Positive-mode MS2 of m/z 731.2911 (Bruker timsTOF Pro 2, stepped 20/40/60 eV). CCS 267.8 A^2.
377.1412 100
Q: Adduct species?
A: [2M+Na]+
Q: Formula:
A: C19H22N4OS
Q: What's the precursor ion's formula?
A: C38H44N8NaO2S2+
Q: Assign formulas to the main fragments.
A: 377.1412 C19H22N4NaOS+
Q: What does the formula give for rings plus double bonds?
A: 11
